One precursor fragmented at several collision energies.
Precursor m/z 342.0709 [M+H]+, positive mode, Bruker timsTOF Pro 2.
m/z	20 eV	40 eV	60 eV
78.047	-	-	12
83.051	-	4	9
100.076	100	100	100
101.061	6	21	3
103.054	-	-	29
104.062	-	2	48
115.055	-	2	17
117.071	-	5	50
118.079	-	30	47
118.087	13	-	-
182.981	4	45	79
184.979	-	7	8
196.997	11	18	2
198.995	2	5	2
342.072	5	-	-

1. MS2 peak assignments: 196.997 C9H10Br+; 182.981 C8H8Br+; 118.087 C5H12NO2+; 118.079 C9H10+; 117.071 C9H9+; 115.055 C9H7+; 104.062 C8H8+; 103.054 C8H7+
2. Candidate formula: C15H20BrNO3
3. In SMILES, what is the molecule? C(CC(=O)O)C(C)NC(=O)CCc1ccc(Br)c(C)c1
4. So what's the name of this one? 4-[3-(4-bromo-3-methylphenyl)propanamido]pentanoic acid
